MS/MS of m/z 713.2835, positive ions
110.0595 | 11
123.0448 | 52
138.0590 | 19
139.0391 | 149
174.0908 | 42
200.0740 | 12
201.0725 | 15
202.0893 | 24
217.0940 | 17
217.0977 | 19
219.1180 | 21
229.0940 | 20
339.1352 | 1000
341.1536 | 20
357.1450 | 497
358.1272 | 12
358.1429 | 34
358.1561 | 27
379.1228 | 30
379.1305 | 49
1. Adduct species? [2M+H]+
2. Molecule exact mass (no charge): 356.1372
3. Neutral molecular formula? C19H20N2O5
4. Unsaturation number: 11
5. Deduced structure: Cc1oc(CNC(=O)Cc2ccc(N3CCCC3=O)cc2)cc1C(=O)O
6. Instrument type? Bruker timsTOF Pro 2
7. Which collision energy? stepped 20/40/60 eV
8. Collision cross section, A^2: 253.0
